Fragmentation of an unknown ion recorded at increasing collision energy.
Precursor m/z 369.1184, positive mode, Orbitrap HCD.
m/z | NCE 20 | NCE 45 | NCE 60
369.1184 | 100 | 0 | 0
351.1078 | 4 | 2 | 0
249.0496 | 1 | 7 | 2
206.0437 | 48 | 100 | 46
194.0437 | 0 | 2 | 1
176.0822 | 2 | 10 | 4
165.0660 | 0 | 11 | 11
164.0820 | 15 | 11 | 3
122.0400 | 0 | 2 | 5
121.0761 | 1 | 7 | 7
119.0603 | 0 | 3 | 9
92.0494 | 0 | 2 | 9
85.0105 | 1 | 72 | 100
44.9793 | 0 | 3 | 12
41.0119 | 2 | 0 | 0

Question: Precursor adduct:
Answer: [M+H]+
Question: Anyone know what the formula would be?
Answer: C19H17FN4OS
Question: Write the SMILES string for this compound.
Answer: O=C(NCCc1csc(-c2ccc(F)cc2)n1)c1cc2c(nn1)CCC2
